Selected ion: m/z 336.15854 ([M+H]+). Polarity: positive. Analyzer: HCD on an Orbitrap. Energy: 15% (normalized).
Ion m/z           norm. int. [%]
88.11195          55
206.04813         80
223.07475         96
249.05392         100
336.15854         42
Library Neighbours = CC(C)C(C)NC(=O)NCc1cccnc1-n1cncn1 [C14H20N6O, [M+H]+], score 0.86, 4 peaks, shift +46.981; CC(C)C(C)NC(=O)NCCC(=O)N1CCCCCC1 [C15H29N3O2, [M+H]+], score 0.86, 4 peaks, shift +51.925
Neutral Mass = 335.1513
Formula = C16H22ClN5O
Groups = urea, pyridine, pyrazole, aryl chloride
Smiles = Cc1ccc(CNC(=O)NCC(C)(C)C)c(-n2cc(Cl)cn2)n1
